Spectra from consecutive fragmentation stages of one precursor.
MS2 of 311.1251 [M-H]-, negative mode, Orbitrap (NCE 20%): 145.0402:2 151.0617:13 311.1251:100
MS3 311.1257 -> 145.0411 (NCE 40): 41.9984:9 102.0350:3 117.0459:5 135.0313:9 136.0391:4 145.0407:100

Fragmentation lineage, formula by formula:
C15H15N6O2- -(C7H10N4O)-> C8H5N2O-
formula	C15H16N6O2
smiles	c1(C(C)C)nc(NC(=O)Cn2cnc3ccccc3c2=O)n[nH]1
name	N-(5-isopropyl-1H-1,2,4-triazol-3-yl)-2-(4-oxo-3(4H)-quinazolinyl)acetamide
